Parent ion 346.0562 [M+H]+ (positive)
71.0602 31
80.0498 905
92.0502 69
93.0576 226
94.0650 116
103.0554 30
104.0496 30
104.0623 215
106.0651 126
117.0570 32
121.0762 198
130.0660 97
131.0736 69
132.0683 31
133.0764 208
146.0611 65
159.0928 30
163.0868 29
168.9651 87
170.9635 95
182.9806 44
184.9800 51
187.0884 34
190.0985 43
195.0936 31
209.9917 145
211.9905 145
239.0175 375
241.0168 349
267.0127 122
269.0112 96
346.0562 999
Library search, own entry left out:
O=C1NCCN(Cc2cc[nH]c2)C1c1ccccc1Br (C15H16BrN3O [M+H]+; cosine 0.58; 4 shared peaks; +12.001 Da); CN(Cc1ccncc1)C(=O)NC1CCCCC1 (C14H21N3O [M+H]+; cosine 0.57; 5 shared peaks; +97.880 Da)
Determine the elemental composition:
C16H16BrN3O
Annotated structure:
O=C1NCCN(Cc2ccncc2)C1c1ccccc1Br
Instrument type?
Bruker timsTOF Pro 2
Energy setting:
stepped 20/40/60 eV
Collision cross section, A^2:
167.9
